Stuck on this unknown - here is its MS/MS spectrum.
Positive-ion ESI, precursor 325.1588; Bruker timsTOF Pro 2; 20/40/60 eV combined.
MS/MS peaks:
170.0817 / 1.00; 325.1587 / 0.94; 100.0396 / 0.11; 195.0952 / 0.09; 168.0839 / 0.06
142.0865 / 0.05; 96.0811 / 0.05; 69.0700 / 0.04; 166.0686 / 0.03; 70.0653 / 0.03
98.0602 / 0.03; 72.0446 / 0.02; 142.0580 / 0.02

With [M+H]+ as the ion type, we get M = 325.1588 - 1.0073 = 324.1515.
The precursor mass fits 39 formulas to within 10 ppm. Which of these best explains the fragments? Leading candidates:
C16H24N2O3S +2.3 ppm, 99%
C13H22F2N2O5 +5.7 ppm, 96%
C9H21FN8O2S +7.1 ppm, 100%
Tie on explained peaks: C16H24N2O3S vs C9H21FN8O2S. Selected C16H24N2O3S at +2.3 ppm, RDBE 6.
Given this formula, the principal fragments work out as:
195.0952 C10H15N2S+, loss of C6H10O3
170.0817 C8H12NO3+, loss of C8H13NS
168.0839 C9H14NS+, loss of C7H11NO3
166.0686 C9H12NS+, loss of C7H13NO3
142.0865 C7H12NO2+, loss of C9H13NOS
100.0396 C4H6NO2+, loss of C12H19NOS
96.0811 C6H10N+, loss of C10H15NO3S
70.0653 C4H8N+, loss of C12H17NO3S
69.0700 C5H9+, loss of C11H16N2O3S
Observed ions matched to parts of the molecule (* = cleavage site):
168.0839 *CC(*)c1nc(C(C)(C)C)cs1
166.0686 *CC(*)c1nc(C(C)(C)C)cs1
Best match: 3-[2-(4-tert-butyl-1,3-thiazol-2-yl)morpholin-4-yl]-5-methyloxolan-2-one (C16H24N2O3S), SMILES CC1CC(N2CCOC(c3nc(C(C)(C)C)cs3)C2)C(=O)O1
